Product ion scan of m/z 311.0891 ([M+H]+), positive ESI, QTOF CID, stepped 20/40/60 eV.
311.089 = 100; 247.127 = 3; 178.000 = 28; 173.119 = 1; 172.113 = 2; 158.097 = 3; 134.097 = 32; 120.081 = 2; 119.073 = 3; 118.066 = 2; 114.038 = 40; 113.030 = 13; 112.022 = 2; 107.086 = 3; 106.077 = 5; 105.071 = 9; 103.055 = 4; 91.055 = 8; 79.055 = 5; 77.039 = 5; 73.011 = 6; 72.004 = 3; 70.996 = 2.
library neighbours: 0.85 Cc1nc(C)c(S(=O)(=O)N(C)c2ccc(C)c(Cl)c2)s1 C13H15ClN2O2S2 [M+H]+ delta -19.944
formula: C14H18N2O2S2
rdbe: 7
smiles: Cc1cc(C)cc(N(C)S(=O)(=O)c2sc(C)nc2C)c1
